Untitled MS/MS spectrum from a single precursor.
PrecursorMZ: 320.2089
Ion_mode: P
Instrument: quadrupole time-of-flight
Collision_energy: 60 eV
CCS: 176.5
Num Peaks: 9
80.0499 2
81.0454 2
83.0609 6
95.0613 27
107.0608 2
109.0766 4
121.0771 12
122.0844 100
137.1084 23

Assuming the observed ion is [M+H]+, M is 320.2089 - 1.0073 = 319.2016 Da.
Accurate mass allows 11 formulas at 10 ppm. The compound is C16H25N5O2 (+2.5 ppm, 7 rings plus double bonds).
Sub-formulas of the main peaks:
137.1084 C8H13N2+, loss of C8H13N3O2
122.0844 C7H10N2+, loss of C9H16N3O2
121.0771 C7H9N2+, loss of C9H17N3O2
95.0613 C5H7N2+, loss of C11H19N3O2
83.0609 C4H7N2+, loss of C12H19N3O2
Identified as [(3-tert-butyl-1H-pyrazol-4-yl)methyl]({[(2R,5S)-5-(3-methyl-1,2,4-oxadiazol-5-yl)oxolan-2-yl]methyl})amine (C16H25N5O2); SMILES: Cc1noc(C2CCC(CNCc3c[nH]nc3C(C)(C)C)O2)n1
